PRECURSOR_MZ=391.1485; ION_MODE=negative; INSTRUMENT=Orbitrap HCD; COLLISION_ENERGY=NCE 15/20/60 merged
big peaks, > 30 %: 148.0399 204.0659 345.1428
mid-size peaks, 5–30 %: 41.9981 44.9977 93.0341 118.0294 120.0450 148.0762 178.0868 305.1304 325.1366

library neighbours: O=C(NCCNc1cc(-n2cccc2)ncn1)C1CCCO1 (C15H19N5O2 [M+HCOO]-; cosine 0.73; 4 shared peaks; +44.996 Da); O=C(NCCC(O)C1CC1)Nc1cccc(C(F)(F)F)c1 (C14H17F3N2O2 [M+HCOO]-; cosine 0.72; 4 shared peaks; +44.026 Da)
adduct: [M+HCOO]-
neutral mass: 346.1504
formula: C16H21F3N2O3
precursor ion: C17H22F3N2O5-
smiles: c1cccc2c1OCC(CO)C2NC(=O)NC(C(C)C)C(F)(F)F
